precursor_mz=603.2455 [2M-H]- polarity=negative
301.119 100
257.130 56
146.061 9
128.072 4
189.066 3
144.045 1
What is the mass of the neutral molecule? 302.1267. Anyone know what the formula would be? C16H18N2O4. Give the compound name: 2-{1-[2-(1-oxo-2,3-dihydro-1H-isoindol-2-yl)acetyl]pyrrolidin-2-yl}acetic acid. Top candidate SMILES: O=C(O)CC1CCCN1C(=O)CN1Cc2ccccc2C1=O. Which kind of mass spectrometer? Bruker timsTOF Pro 2. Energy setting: stepped 20/40/60 eV. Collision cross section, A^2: 234.5.
